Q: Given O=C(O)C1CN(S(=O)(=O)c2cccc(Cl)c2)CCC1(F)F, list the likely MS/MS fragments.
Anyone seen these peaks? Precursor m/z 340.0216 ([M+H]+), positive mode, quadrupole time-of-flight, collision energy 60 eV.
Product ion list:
Product m/z = 71.030; 74.016; 75.024; 98.041; 99.025; 100.057; 111.000; 129.011; 139.007
relative abundance = 32; 5; 16; 3; 25; 3; 100; 2; 5
label = C4H4F+; C3H3FO+; C3H4FO+; -; C5H4FO+; C5H7FN+; C6H4Cl+; -; -
